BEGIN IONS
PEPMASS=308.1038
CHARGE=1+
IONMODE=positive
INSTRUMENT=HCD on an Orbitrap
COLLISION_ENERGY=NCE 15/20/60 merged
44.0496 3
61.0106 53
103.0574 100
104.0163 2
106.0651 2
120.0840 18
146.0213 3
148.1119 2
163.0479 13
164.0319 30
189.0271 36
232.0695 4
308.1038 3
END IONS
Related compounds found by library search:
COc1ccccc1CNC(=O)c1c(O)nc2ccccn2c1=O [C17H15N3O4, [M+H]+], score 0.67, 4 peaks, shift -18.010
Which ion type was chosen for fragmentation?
[M+H]+
Identify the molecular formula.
C12H16F3N3OS
Deduced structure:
CC(C)SCCNC(=O)Nc1cc(C(F)(F)F)ccn1
